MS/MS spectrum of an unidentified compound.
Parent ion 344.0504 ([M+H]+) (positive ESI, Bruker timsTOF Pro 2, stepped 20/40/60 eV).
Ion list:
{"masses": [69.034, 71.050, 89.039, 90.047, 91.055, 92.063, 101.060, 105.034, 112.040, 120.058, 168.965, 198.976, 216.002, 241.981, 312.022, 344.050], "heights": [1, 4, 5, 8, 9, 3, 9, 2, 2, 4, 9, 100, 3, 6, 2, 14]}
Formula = C14H18BrNO4
Smiles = c1c(CNC(=O)C2(OC)CCOC2)cc(Br)cc1OC
Name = N-[(3-bromo-5-methoxyphenyl)methyl]-3-methoxyoxolane-3-carboxamide
